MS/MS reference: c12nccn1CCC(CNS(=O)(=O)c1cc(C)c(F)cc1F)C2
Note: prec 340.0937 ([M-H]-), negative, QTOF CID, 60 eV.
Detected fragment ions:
peak_list = [(206.012, 7), (190.998, 8), (186.003, 14), (136.058, 5), (127.035, 46), (124.058, 8), (122.040, 37), (122.035, 7), (109.045, 26), (107.029, 100), (102.034, 23), (101.027, 7), (87.023, 6), (77.965, 29), (75.021, 16), (64.970, 9)]
Ion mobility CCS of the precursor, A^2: 194.8
